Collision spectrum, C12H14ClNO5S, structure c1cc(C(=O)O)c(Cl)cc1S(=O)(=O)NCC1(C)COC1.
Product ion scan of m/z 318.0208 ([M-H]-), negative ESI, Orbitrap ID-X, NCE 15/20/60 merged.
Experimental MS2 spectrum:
+++ (above 30% of base peak): [238.0540 [C11H12NO3S-]; 274.0308 [C11H13ClNO3S-]]
++ (5-30%): [63.9619 [O2S-]; 64.9697 [HO2S-]; 75.0235 [C6H3-]; 138.9854 [C6H3O2S-]; 318.0205 [C12H13ClNO5S-]]
